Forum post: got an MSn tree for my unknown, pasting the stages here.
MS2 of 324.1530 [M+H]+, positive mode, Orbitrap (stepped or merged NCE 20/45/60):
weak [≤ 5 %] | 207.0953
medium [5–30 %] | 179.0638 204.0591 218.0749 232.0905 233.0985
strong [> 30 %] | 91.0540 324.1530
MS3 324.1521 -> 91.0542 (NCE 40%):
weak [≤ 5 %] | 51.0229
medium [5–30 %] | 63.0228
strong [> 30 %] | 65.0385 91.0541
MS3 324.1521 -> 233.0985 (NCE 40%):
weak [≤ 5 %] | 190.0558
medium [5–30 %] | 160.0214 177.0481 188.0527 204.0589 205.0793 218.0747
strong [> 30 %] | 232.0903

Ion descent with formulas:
C19H22N3S+ -(C12H15N3S)-> C7H7+
C19H22N3S+ -(C7H7)-> C12H15N3S+
Formula	C19H21N3S
Smiles	CCN(Cc1ccccc1)c1ncnc2sc3c(c12)CCCC3
